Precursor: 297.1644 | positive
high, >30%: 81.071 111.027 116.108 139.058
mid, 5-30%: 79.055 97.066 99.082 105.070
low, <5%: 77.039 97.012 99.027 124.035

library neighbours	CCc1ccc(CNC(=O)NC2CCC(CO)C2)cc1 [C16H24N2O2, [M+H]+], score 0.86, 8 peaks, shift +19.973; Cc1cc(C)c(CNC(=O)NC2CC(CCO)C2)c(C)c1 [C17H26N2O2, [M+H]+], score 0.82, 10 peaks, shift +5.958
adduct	[M+H]+
neutral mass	296.1558
formula	C15H24N2O2S
precursor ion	C15H25N2O2S+
smiles	c1(C)ccc(CC(C)NC(=O)NCCC2CCCO2)s1
instrument	Bruker timsTOF Pro 2
collision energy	40 eV
ccs	250.1
